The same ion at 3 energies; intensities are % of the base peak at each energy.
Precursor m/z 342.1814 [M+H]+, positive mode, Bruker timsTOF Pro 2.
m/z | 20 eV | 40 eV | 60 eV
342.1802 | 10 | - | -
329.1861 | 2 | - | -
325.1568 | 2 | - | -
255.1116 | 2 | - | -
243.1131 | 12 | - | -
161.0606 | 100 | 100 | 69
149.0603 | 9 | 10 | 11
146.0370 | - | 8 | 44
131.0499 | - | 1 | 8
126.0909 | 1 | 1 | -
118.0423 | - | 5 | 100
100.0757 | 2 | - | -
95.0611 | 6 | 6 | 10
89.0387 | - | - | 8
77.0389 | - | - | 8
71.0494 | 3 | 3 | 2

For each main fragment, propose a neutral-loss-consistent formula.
161.0606 C10H9O2+, 149.0603 C9H9O2+
Q: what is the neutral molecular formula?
C19H23N3O3
Canonical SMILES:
COc1ccc2oc(CNC3CCCOC3c3cnn(C)c3)cc2c1
